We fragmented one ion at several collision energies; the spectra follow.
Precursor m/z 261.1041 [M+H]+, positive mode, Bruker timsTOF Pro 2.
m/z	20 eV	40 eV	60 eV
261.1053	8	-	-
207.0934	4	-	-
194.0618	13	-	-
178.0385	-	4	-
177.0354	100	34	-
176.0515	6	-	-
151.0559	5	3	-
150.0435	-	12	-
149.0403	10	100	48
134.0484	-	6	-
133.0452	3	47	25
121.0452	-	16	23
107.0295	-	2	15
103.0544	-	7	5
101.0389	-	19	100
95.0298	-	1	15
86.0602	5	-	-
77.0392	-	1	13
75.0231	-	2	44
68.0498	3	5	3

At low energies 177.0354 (C10H6FO2+) dominates the spectrum; 101.0389 (C8H5+) does so at high energies.
Question: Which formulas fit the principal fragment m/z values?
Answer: 194.0618 C10H9FNO2+, 177.0354 C10H6FO2+, 149.0403 C9H6FO+, 133.0452 C9H6F+, 121.0452 C8H6F+, 107.0295 C7H4F+, 101.0389 C8H5+, 95.0298 C6H4F+
Question: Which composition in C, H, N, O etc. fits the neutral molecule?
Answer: C14H13FN2O2
Question: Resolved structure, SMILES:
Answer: C1=C(C(=O)NCC(C)C#N)COc2ccc(F)cc21
